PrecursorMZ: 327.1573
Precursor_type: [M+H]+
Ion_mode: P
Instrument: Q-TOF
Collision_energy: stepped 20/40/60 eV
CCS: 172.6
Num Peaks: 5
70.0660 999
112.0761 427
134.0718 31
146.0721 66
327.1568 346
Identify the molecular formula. C16H18N6O2. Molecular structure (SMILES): CC(=O)N1CCCC1c1noc(Cn2ncc3cc(C)cnc32)n1.
